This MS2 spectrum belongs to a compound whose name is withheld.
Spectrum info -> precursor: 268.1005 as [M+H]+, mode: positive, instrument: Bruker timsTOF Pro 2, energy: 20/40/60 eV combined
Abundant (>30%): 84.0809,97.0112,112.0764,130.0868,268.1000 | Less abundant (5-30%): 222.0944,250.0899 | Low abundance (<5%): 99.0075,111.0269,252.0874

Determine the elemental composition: C13H17NO3S
Connectivity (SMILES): C(=O)(O)C1CCCN(C(=O)CCc2cccs2)C1
